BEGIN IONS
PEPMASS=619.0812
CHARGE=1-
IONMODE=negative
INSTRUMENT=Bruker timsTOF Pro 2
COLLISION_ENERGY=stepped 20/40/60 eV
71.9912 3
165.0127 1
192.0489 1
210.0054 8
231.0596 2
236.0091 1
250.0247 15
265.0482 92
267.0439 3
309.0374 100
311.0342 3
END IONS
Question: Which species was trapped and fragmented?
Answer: [2M-H]-
Question: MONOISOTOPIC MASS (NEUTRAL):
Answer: 310.0446
Question: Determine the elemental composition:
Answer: C13H14N2O3S2
Question: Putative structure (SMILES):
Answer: Cc1cc(C(=O)NCc2nc(C(=O)O)c(C)s2)sc1C
